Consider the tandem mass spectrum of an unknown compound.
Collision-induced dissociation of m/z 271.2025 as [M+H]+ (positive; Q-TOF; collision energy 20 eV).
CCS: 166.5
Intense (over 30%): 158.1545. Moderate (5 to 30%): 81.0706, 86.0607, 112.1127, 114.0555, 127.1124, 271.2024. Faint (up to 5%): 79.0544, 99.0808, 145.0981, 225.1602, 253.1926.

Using [M+H]+, the arithmetic 271.2025 - 1.0073 gives 270.1952 Da for M.
The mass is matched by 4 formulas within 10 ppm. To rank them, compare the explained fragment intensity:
C14H26N2O3 +3.3 ppm, 100%
C12H23FN6 -5.9 ppm, 17%
C7H23FN8O2 +9.0 ppm, 1%
The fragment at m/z 86.0607 argues against C12H23FN6, since only C14H26N2O3 gives a fit, namely C4H8NO+.
Fragment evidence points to C14H26N2O3; deviation +3.3 ppm, 3 rings plus double bonds.
Breaking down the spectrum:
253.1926 C14H25N2O2+, loss of water (H2O)
158.1545 C9H20NO+, loss of C5H7NO2
127.1124 C8H15O+, loss of C6H12N2O2
114.0555 C5H8NO2+, loss of C9H19NO
112.1127 C7H14N+, loss of C7H13NO3
86.0607 C4H8NO+, loss of C10H19NO2
81.0706 C6H9+, loss of C8H18N2O3
Each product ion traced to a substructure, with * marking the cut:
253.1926 *C1CC(N)(C(=O)N(C)C2CC(OCC)C2(C)C)C1
158.1545 *N(C)C1CC(OCC)C1(C)C
127.1124 *C1CC(OCC)C1(C)C
114.0555 *C(=O)C1(N)CC(O)C1
Taken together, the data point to CCOC1CC(N(C)C(=O)C2(N)CC(O)C2)C1(C)C (C14H26N2O3).
